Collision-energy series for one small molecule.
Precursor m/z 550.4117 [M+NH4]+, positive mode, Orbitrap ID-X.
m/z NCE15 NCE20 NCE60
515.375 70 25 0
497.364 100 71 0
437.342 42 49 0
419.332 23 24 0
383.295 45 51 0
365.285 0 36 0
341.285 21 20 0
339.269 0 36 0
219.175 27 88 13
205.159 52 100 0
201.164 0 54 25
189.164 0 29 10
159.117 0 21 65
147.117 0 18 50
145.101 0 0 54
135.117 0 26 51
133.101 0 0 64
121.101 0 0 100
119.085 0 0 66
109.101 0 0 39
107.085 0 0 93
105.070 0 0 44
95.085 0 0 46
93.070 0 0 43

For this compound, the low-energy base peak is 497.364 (C32H49O4+) and the high-energy base peak is 121.101 (C9H13+).
fragments: 515.375 C32H51O5+, 497.364 C32H49O4+, 437.342 C30H45O2+, 419.332 C30H43O+, 383.295 C26H39O2+, 365.285 C26H37O+, 341.285 C24H37O+, 339.269 C24H35O+
formula: C32H52O6
smiles: CC(=O)OC(C(O)CC(C)C1=C2CC(O)C3C4(C)CCC(=O)C(C)(C)C4CCC3(C)C2(C)CC1)C(C)(C)O
name: alisol A 24-acetate
